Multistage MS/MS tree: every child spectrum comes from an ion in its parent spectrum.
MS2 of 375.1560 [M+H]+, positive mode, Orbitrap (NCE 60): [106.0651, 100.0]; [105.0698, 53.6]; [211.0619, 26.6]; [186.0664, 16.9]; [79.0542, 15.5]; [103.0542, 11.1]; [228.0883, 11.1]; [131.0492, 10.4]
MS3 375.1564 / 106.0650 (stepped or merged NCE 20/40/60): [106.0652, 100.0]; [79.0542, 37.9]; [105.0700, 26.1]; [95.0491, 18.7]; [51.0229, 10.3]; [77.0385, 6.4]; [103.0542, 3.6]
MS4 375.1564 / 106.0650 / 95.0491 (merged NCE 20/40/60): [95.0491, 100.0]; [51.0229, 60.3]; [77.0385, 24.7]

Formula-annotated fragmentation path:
C20H19N6O2+, minus C13H11N5O2 gives C7H8N+
FORMULA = C20H18N6O2
SMILES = NC(=O)CC(Nc1nc2c(cnn2-c2ccccc2)c(=O)[nH]1)c1ccccc1
